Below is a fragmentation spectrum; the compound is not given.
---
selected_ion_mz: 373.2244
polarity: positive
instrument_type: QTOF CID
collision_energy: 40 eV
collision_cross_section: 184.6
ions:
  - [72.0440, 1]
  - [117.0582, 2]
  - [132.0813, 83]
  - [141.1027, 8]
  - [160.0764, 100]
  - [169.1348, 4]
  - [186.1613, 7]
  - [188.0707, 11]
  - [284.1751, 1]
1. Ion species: [M+H]+
2. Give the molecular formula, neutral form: C20H28N4O3
3. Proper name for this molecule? N,N,3,3-tetramethyl-4-[2-(2-oxo-1,2,3,4-tetrahydroquinolin-1-yl)acetyl]piperazine-1-carboxamide
4. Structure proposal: CN(C)C(=O)N1CCN(C(=O)CN2C(=O)CCc3ccccc32)C(C)(C)C1
